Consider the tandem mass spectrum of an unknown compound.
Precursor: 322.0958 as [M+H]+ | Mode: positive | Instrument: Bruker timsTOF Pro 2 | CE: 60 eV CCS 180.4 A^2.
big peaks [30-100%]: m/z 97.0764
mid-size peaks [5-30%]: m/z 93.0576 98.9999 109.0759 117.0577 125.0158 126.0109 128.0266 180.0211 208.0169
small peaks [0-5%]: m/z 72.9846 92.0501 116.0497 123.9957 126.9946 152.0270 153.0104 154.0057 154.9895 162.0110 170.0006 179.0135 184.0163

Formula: C15H16ClN3O3
Smiles: Cc1cc(C)n(CCC(=O)Nc2cc(Cl)cc(C(=O)O)c2)n1
